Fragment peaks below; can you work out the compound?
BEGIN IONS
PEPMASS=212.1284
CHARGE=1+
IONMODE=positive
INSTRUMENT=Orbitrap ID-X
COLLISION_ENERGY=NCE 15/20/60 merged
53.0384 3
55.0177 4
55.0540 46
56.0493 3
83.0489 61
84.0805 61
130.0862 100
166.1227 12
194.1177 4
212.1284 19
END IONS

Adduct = [M+H]+
Neutral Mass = 211.1208
Precursor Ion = C11H18NO3+
Fragments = 130.0862 C6H12NO2+; 84.0805 C5H10N+; 83.0489 C5H7O+
Diagnostic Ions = 84.0805 = tetrahydropyridinium (piperidine type)
Formula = C11H17NO3
Rdbe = 4
Groups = carboxylic acid, amide, piperidine
Smiles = CC1CC1C(=O)N1CCCCC1C(=O)O
